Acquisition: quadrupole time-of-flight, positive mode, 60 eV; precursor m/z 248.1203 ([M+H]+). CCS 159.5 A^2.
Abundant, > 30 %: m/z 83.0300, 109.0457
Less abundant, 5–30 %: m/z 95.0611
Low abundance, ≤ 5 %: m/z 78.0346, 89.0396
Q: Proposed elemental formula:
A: C13H14FN3O
Q: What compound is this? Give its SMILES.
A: Cc1n[nH]c(C)c1NC(=O)Cc1ccccc1F
